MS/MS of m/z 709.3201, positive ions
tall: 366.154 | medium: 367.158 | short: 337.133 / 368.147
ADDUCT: [2M+Na]+
FORMULA: C17H21N5O3
FRAGMENTS: 366.154 C17H21N5NaO3+
INSTRUMENT: Bruker timsTOF Pro 2
COLLISION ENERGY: 40 eV
CCS: 279.0
